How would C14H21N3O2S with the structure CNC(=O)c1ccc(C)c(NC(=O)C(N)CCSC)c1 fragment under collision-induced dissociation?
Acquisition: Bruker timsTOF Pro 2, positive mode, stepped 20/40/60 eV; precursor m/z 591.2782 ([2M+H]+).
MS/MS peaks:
>30%: 104.0532, 165.1028 | 5-30%: 108.0811, 194.1187 | <5%: 134.0603, 173.0364, 268.1478, 591.2825
